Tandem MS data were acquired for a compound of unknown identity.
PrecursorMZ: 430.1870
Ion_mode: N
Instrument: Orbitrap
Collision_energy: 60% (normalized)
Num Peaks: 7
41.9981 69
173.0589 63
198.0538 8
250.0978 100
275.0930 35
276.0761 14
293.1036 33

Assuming [M-H]-, subtracting the adduct gives 430.1870 + 1.0073 = 431.1943 Da for the neutral.
Formula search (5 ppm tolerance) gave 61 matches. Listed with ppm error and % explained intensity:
C10H27F5N9O2P -0.6 ppm, 96%
C18H26N9O2P -1.0 ppm, 100%
C22H24F3N5O +2.3 ppm, 90%
C18H29F4NO6 +2.7 ppm, 96%
C24H25N5O3 -3.4 ppm, 100%
Tie-break: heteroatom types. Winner C24H25N5O3 (-3.4 ppm, RDBE 15); runner-up C18H26N9O2P needs more element kinds.
Interpretation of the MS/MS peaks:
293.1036 C16H13N4O2-, loss of C8H11NO
276.0761 C16H10N3O2-, loss of C8H14N2O
275.0930 C16H11N4O-, loss of C8H13NO2
250.0978 C15H12N3O-, loss of C9H12N2O2
198.0538 C10H6N4O-, loss of C14H18NO2
173.0589 C9H7N3O-, loss of C15H17N2O2
41.9981 CNO-, loss of C23H24N4O2; cyanate
Cleavage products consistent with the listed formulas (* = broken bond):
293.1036 *n1nc(-c2ccc(Oc3ccccc3)cc2)c(C(N)=O)c1N
250.0978 *c1c(-c2ccc(Oc3ccccc3)cc2)nn(*)c1N
198.0538 *c1ccc(-c2nn(*)c(N)c2C(N)=O)cc1
Answer: Btk inhibitor 2; C24H25N5O3; C=CC(=O)N1CCCC(n2nc(-c3ccc(Oc4ccccc4)cc3)c(C(N)=O)c2N)C1
